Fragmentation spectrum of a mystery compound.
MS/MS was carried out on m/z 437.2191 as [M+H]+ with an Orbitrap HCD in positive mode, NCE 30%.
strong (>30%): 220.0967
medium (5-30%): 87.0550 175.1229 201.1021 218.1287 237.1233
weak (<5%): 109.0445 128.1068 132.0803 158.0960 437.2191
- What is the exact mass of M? 436.2111
- Which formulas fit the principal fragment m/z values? 237.1233 C12H17N2O3+, 220.0967 C12H14NO3+, 201.1021 C12H13N2O+, 175.1229 C11H15N2+, 87.0550 C3H7N2O+
- Formula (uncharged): C24H28N4O4
- In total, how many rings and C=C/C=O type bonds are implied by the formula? 13
- What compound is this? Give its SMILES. COc1ccc(N2CC(NC(=O)NCCn3c(C)cc4ccccc43)CC2=O)cc1OC
